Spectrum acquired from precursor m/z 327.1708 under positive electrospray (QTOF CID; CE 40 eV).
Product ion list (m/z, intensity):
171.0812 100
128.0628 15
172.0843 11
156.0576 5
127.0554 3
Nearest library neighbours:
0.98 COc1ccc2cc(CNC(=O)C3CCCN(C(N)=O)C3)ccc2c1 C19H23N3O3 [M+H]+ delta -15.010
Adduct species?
[M+H]+
Formula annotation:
C19H22N2O3
Top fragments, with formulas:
171.0812 C12H11O+; 156.0576 C11H8O+; 128.0628 C10H8+
What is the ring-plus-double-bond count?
10
Proposed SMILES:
COc1cc(CNC(=O)C2CC(C)CC(=O)N2)cc2ccccc12
Which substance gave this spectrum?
(2S,4S)-N-[(4-methoxynaphthalen-2-yl)methyl]-4-methyl-6-oxopiperidine-2-carboxamide
